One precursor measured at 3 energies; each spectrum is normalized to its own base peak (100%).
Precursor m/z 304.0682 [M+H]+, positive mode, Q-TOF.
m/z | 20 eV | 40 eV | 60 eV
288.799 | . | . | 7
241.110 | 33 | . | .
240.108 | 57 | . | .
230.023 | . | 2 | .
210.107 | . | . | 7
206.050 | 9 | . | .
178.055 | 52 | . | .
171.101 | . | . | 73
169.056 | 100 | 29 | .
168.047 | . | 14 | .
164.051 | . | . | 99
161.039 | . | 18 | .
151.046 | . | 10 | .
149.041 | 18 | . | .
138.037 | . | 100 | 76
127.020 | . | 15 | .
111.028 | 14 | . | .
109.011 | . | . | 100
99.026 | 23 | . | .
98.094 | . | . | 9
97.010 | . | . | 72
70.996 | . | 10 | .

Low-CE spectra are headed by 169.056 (C8H11NOS+); high-CE spectra are headed by 109.011 (C6H5S+).
{"fragments": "178.055 C6H12NO3S+, 169.056 C8H11NOS+, 168.047 C8H10NOS+, 151.046 C8H9NS+, 138.037 C7H8NS+, 127.020 C6H7OS+, 111.028 C6H7S+, 109.011 C6H5S+", "formula": "C12H17NO4S2", "smiles": "O=S(=O)(C1CCOC1)N1CCOC(c2cccs2)C1"}
